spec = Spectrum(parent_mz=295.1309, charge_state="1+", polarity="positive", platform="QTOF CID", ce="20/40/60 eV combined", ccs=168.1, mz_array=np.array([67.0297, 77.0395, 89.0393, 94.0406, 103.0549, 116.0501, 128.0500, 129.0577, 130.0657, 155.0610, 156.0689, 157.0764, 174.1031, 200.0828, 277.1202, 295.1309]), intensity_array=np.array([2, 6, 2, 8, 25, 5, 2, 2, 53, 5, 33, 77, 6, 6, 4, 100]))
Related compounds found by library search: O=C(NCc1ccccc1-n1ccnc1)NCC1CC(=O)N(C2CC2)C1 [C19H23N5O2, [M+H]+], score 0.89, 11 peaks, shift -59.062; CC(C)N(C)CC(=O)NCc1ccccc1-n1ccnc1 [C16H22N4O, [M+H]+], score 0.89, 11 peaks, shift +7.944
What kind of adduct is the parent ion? [M+H]+
Possible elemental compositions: C15H14N6O (+2.4 ppm), C15H22N2S2 (+4.0 ppm), C14H24ClFOS (+5.4 ppm); 34 CHNOPSFCl formulas within 10 ppm
Empirical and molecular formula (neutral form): C15H14N6O
Major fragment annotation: 157.0764 C10H9N2+, 156.0689 C10H8N2+, 94.0406 C4H4N3+
Give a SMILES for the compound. Nc1nccnc1C(=O)NCc1ccccc1-n1ccnc1
Which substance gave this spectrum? 3-amino-N-{[2-(1H-imidazol-1-yl)phenyl]methyl}pyrazine-2-carboxamide
